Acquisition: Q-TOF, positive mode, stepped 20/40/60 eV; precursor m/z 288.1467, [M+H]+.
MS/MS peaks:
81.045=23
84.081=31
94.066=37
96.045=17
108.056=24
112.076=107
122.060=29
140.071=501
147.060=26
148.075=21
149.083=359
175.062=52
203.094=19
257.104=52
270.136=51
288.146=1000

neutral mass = 287.1382
precursor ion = C14H18N5O2+
fragments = 149.083 C7H9N4+; 140.071 C7H10NO2+; 112.076 C6H10NO+
diagnostic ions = 84.081 = tetrahydropyridinium (piperidine type)
formula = C14H17N5O2
rdbe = 9
groups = amide, lactam, pyridine, pyrazole
smiles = Cc1n[nH]c2ncc(NC(=O)C3CCN(C)C(=O)C3)cc12
